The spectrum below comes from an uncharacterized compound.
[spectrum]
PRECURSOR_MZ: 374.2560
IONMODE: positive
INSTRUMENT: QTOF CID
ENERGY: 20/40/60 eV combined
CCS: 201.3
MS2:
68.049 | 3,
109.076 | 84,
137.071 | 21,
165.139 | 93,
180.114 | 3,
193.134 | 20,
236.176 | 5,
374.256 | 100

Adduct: [M+H]+
Neutral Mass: 373.2478
Precursor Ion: C20H32N5O2+
Fragments: 236.176 C13H22N3O+; 193.134 C11H17N2O+; 165.139 C10H17N2+; 137.071 C7H9N2O+; 109.076 C6H9N2+
Formula: C20H31N5O2
Rdbe: 8
Groups: amide; pyrazole
Smiles: Cc1nn(CC(C)C)c(C)c1CC(=O)NC(C)c1nc(C2CCCC2)no1
